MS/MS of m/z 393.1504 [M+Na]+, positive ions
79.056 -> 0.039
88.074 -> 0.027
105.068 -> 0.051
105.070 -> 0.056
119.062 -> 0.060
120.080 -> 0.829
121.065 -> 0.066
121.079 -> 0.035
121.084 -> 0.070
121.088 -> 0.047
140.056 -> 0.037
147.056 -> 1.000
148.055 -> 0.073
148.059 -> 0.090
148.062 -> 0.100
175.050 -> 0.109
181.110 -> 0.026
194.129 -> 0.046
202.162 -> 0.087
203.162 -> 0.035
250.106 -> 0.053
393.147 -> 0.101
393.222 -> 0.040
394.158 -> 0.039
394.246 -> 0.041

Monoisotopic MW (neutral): 370.1605
Empirical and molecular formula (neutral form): C20H20F2N4O
Can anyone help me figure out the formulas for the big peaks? 147.056 C8H7N2O+; 120.080 C8H10N+
Contained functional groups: amide, tertiary amine, aniline nitrogen, nitrile, benzene ring, aryl fluoride
What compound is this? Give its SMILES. N#Cc1ccccc1N1CCCN(CC(=O)Nc2ccc(F)c(F)c2)CC1
MS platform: Bruker timsTOF Pro 2
Collision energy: 40 eV
Collision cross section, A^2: 193.6
